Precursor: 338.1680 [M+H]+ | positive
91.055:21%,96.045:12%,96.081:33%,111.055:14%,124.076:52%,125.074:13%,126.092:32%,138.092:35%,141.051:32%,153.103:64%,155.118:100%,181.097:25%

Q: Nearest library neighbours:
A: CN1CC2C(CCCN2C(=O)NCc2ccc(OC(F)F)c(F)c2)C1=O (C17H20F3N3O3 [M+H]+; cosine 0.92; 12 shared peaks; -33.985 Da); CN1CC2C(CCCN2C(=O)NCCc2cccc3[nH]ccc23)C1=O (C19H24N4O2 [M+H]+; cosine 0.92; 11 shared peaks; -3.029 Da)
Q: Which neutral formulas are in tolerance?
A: C19H25ClFNO (-0.4 ppm), C17H21F2N3O2 (+1.6 ppm), C12H19F4N7 (-9.1 ppm), C15H29FNO2PS (-9.9 ppm); 37 CHNOPSFCl formulas within 10 ppm
Q: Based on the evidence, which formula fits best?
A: C17H21F2N3O2
Q: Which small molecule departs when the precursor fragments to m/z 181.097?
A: C8H9F2N
Q: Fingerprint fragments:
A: 91.055 = benzyl/tropylium
Q: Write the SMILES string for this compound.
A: O=C(NC(c1ccccc1)C(F)F)N1CCCC2C(=O)N(C)CC21
Q: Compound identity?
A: rac-(4aR,7aS)-N-(2,2-difluoro-1-phenylethyl)-6-methyl-5-oxo-octahydro-1H-pyrrolo[3,4-b]pyridine-1-carboxamide
Q: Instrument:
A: Bruker timsTOF Pro 2
Q: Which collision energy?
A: 40 eV
Q: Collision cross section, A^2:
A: 179.4
